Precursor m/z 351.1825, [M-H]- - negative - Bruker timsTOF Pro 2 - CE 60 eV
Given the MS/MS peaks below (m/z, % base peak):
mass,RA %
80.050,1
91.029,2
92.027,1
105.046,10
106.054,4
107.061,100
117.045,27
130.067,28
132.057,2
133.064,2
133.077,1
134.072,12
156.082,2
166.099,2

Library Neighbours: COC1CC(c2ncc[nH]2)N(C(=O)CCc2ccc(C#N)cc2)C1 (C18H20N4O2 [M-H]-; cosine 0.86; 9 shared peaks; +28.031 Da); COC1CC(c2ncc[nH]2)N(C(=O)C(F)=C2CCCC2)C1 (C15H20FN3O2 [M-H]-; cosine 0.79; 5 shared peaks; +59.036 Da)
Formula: C20H24N4O2
Precursor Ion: C20H23N4O2-
Fragments: 130.067 C9H8N-, 117.045 C7H5N2-, 107.061 C6H7N2-
Smiles: n1cc[nH]c1C1CC(OC)CN1C(=O)CCc1c[nH]c2c(C)cccc12
